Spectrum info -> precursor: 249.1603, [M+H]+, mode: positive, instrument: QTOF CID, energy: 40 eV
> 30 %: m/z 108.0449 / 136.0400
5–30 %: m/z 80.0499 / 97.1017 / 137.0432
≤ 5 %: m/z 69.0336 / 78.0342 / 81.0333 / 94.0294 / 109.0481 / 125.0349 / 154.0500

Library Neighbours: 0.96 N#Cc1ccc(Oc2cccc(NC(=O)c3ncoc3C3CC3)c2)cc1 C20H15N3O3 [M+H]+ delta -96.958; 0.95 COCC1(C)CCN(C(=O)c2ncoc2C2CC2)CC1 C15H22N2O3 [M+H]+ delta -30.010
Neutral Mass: 248.1525
Formula: C14H20N2O2
Fragments: 136.0400 C7H6NO2+, 108.0449 C6H6NO+, 97.1017 C7H13+, 81.0333 C5H5O+, 80.0499 C5H6N+
Smiles: CC(NC(=O)c1ncoc1C1CC1)C1CCCC1
